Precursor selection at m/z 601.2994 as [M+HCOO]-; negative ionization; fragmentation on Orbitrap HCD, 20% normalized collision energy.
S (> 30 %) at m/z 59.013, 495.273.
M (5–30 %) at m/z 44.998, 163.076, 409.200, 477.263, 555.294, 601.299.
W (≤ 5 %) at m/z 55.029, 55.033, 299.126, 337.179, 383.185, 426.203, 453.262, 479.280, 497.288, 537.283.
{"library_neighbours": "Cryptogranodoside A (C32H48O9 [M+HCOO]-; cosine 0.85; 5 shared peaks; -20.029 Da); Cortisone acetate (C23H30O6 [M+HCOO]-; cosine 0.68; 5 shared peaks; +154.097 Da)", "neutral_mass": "556.3036", "candidate_formulas": "C30H45N4O2PS (+2.0 ppm), C20H45ClN10O4S (-4.0 ppm), C32H44O8 (-4.4 ppm); 139 CHNOPSFCl formulas within 5 ppm", "formula": "C32H44O8", "fragments": "555.294 C32H43O8-, 537.283 C32H41O7-, 495.273 C30H39O6-, 477.263 C30H37O5-, 409.200 C25H29O5-, 163.076 C10H11O2-, 59.013 C2H3O2-, 44.998 CHO2-"}
